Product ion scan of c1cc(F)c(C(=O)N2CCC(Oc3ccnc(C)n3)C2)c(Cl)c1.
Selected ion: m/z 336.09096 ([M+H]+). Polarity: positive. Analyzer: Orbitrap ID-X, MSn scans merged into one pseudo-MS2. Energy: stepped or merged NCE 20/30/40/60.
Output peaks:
**+++, >30%** 108.98387 [C6H2Cl+]	111.05516 [C5H7N2O+]	156.98503 [C7H3ClFO+]	156.99615
**++, 5-30%** 42.03381 [C2H4N+]	70.02857 [C3H4NO+]	74.01499	94.02124 [C6H3F+]	128.99008 [C6H3ClF+]	147.00067	226.04317 [C11H10ClFNO+]	336.09053 [C16H16ClFN3O2+]
**+, <5%** 43.01782 [C2H3O+]	86.96313	93.01342 [C6H2F+]	111.02399
